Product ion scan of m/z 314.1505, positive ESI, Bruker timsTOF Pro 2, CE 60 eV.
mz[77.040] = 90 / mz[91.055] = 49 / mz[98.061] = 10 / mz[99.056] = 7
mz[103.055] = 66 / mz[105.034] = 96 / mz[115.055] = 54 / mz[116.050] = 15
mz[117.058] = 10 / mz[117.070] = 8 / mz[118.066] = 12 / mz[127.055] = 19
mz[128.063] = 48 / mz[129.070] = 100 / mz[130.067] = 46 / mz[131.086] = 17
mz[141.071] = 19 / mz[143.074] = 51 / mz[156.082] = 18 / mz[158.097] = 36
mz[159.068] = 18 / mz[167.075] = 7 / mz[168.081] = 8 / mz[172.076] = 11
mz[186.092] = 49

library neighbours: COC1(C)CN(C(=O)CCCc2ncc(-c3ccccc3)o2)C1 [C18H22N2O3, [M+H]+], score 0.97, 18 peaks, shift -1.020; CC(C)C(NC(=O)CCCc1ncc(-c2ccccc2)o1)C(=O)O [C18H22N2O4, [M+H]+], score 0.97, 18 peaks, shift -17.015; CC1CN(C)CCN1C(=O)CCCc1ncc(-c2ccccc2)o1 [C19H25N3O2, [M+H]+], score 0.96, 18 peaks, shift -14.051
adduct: [M+H]+
neutral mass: 313.1426
candidate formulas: C17H19N3O3 (+1.9 ppm), C12H20ClN7O (+4.6 ppm), C17H19F4N (-6.8 ppm), C12H25F2N3S2 (-8.2 ppm); 35 CHNOPSFCl formulas within 10 ppm
formula: C17H19N3O3
diagnostic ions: 77.040 = phenyl
rdbe: 10
smiles: O=C1CN(C(=O)CCCc2ncc(-c3ccccc3)o2)CCN1
name: 4-[4-(5-phenyl-1,3-oxazol-2-yl)butanoyl]piperazin-2-one
